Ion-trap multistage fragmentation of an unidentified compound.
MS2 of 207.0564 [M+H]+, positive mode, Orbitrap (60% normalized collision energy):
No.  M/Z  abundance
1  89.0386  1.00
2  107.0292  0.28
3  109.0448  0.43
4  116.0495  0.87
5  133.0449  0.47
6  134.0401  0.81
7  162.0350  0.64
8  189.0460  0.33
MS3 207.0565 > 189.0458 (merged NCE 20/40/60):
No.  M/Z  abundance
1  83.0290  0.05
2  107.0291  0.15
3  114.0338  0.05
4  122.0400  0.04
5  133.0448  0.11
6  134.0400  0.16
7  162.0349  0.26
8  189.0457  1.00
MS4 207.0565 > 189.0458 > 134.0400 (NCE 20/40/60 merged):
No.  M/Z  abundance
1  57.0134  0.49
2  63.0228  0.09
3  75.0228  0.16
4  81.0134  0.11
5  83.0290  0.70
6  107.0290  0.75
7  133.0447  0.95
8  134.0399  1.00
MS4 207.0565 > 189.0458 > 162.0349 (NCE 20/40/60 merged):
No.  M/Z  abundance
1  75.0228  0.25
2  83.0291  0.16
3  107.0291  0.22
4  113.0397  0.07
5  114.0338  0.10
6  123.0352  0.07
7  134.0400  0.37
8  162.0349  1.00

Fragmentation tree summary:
C10H8FN2O2+ -(H2O)-> C10H6FN2O+ -(C2HNO)-> C8H5FN+
C10H8FN2O2+ -(H2O)-> C10H6FN2O+ -(CHN)-> C9H5FNO+
1. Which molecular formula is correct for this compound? C10H7FN2O2
2. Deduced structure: O=C(O)c1cn[nH]c1-c1ccccc1F
3. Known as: 3-(2-FLUOROPHENYL)-1H-PYRAZOLE-4-CARBOXYLIC ACID
